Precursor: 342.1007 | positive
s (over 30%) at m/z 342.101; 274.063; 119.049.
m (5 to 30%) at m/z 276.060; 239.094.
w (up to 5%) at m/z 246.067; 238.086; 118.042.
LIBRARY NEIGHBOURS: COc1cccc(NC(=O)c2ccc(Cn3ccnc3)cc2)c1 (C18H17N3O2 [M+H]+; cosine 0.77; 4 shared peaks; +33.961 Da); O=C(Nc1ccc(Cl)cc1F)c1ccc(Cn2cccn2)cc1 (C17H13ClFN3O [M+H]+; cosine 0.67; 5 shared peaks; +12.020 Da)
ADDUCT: [M+H]+
CANDIDATE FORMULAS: C9H18F3NO9 (+0.2 ppm), C18H16ClN3O2 (+0.9 ppm), C12H18ClF2N3O4 (-5.8 ppm), C15H20ClN3O2S (-8.9 ppm); 77 CHNOPSFCl formulas within 10 ppm
FORMULA: C18H16ClN3O2
SMILES: COc1ccc(Cl)c(NC(=O)c2ccc(Cn3ccnc3)cc2)c1
INSTRUMENT: Bruker timsTOF Pro 2
COLLISION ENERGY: 20 eV
CCS: 193.6
